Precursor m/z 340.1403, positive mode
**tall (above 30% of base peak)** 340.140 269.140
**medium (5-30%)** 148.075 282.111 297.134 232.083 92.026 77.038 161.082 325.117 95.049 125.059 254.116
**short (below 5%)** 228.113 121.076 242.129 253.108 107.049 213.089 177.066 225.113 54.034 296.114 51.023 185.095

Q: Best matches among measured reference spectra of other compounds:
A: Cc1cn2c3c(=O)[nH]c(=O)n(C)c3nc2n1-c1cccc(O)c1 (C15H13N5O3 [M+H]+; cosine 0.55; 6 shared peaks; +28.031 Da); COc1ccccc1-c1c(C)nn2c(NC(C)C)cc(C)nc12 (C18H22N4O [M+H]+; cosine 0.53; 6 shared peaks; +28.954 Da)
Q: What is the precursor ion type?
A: [M+H]+
Q: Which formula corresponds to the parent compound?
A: C17H17N5O3
Q: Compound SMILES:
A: COc1cccc(-n2c(C)c(C)n3c4c(=O)[nH]c(=O)n(C)c4nc23)c1
Q: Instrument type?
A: Orbitrap ID-X, MSn scans merged into one pseudo-MS2
Q: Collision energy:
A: stepped or merged NCE 20/40/45/60
